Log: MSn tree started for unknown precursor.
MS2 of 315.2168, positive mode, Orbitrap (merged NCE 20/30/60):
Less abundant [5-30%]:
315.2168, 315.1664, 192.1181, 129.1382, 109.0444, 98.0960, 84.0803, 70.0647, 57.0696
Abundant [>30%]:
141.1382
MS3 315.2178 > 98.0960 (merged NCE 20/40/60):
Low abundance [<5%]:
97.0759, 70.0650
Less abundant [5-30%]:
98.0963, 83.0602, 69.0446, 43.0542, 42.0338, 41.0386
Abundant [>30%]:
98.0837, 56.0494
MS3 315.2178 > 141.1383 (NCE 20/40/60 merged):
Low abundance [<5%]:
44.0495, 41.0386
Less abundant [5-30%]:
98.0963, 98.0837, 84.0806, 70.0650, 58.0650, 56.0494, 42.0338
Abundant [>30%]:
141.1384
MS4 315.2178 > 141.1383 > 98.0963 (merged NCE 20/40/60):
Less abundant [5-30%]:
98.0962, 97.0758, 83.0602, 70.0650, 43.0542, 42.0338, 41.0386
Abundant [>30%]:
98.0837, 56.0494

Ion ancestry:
C18H27N4O+ -(C12H15N3O)-> C6H12N+
C18H27N4O+ -(C10H10N2O)-> C8H17N2+ -(C2H5N)-> C6H12N+
{"adduct": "[M+H]+", "formula": "C18H26N4O", "smiles": "C1CN(CCc2nc(-c3ccc(C)cc3)no2)CCN1C(C)C"}
